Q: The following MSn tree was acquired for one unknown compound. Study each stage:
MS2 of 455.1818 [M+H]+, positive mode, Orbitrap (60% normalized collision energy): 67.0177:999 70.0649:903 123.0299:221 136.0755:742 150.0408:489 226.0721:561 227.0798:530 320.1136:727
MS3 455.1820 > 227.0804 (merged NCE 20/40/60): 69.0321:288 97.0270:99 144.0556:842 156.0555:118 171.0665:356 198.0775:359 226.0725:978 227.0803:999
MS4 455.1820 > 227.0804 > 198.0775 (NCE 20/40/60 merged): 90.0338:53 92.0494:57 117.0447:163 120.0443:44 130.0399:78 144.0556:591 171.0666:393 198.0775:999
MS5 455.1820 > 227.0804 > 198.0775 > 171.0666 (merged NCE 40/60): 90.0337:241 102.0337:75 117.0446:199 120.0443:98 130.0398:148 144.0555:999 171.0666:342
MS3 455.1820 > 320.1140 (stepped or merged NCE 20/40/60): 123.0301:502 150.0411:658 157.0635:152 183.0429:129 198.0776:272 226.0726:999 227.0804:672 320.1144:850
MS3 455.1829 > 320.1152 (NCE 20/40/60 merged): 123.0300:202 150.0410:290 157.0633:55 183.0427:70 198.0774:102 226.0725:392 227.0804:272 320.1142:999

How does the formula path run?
C25H23N6O3+ -(C8H9NO)-> C17H14N5O2+
C25H23N6O3+ -(C8H9NO)-> C17H14N5O2+
formula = C25H22N6O3
name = Tirabrutinib
smiles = CC#CC(=O)N1CCC(n2c(=O)n(-c3ccc(Oc4ccccc4)cc3)c3c(N)ncnc32)C1
